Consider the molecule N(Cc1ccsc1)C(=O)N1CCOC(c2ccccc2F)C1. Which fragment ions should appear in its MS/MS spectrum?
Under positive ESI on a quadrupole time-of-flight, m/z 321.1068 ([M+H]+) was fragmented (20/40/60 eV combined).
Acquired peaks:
pic 91.0548 intensité 5 [C7H7+], pic 97.0113 intensité 40, pic 103.0549 intensité 7, pic 109.0455 intensité 15 [C7H6F+], pic 118.0659 intensité 7, pic 123.0611 intensité 5 [C8H8F+], pic 136.0565 intensité 5 [C8H7FN+], pic 137.0642 intensité 8, pic 138.0719 intensité 10 [C8H9FN+], pic 146.0517 intensité 3, pic 147.0610 intensité 5 [C10H8F+], pic 148.0570 intensité 4 [C9H7FN+], pic 164.0877 intensité 12 [C10H11FN+], pic 182.0983 intensité 100 [C10H13FNO+], pic 208.0772 intensité 6 [C11H11FNO2+], pic 321.1067 intensité 20 [C16H18FN2O2S+]
Collision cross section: 173.0
